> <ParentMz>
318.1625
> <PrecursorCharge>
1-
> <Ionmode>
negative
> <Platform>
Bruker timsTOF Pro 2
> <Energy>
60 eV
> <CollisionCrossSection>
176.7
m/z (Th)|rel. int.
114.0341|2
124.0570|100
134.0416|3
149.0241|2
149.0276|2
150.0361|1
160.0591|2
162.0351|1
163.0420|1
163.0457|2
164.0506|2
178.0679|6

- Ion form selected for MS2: [M-H]-
- Proposed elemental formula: C17H22FN3O2
- Write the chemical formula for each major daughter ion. 178.0679 C10H9FNO-, 124.0570 C7H7FN-
- Give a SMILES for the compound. CC(C(=O)Nc1cc(F)ccc1C)N(C)Cc1c(C)noc1C
